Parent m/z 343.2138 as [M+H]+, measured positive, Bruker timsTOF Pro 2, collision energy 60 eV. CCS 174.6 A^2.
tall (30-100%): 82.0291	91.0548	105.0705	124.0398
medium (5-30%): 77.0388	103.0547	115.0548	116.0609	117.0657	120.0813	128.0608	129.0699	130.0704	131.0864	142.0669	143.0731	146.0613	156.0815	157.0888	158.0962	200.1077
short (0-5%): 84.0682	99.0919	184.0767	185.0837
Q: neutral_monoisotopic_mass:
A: 342.2056
Q: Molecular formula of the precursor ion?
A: C19H27N4O2+
Q: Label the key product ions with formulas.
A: 124.0398 C6H6NO2+, 115.0548 C9H7+, 105.0705 C8H9+, 91.0548 C7H7+, 82.0291 C4H4NO+
Q: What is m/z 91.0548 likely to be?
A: C7H7+
Q: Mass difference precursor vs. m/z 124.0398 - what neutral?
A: C13H21N3
Q: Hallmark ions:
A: 91.0548 = benzyl/tropylium
Q: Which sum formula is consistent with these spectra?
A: C19H26N4O2
Q: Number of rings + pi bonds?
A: 9
Q: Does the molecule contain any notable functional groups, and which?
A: amide; tertiary amine; benzene ring; piperazine
Q: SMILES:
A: Cc1noc(C)c1C(=O)NCc1cccc(CN2CCN(C)CC2)c1
